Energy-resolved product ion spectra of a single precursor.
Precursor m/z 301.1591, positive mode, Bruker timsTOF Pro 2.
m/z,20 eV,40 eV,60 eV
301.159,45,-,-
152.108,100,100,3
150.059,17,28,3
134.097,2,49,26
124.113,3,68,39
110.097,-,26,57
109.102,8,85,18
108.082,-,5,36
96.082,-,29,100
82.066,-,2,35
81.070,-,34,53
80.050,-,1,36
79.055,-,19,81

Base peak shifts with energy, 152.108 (C9H14NO+) first, then 96.082 (C6H10N+) at the top of the ramp.
1. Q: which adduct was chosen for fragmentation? [M+H]+
2. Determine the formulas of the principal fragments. 152.108 C9H14NO+, 150.059 C5H12NO2S+, 134.097 C9H12N+, 124.113 C8H14N+, 110.097 C7H12N+, 109.102 C8H13+, 108.082 C7H10N+, 96.082 C6H10N+
3. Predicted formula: C14H24N2O3S
4. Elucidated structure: O=C(NCC1CCCS1(=O)=O)N1CCCC1C1CCC1
